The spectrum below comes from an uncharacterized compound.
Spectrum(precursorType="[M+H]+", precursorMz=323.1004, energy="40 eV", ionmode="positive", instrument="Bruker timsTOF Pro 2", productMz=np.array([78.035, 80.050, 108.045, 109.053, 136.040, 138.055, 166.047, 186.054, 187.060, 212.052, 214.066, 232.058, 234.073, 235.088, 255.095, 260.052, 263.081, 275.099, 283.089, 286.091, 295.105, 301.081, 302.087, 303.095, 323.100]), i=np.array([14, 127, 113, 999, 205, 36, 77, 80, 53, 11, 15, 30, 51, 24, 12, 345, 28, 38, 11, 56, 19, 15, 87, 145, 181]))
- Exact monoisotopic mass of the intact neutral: 322.0929
- Assigned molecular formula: C16H13F3N2O2
- What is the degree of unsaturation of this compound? 10
- Which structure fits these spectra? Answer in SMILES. Cn1ccc(C(=O)N2CCc3c2cccc3C(F)(F)F)cc1=O
